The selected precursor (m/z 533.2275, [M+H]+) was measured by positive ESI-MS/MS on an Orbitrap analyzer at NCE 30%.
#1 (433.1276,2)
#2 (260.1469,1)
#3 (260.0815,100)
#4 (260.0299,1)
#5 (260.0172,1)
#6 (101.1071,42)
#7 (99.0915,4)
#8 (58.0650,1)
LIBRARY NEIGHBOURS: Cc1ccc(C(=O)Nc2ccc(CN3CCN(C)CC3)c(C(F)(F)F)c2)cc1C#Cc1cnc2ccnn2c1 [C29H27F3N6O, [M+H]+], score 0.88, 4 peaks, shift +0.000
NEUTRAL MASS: 532.2198
CANDIDATE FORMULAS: C29H27F3N6O (+0.7 ppm), C23H46ClO5PS2 (-2.0 ppm), C23H43ClFO6PS (+2.2 ppm), C18H36N4O14 (-4.8 ppm); 204 CHNOPSFCl formulas within 5 ppm
FORMULA: C29H27F3N6O
FRAGMENTS: 260.0815 C16H10N3O+; 101.1071 C5H13N2+; 99.0915 C5H11N2+
SMILES: n1cc2cc(C#Cc3cc(C(=O)Nc4ccc(CN5CCN(C)CC5)c(C(F)(F)F)c4)ccc3C)cnc2[nH]1
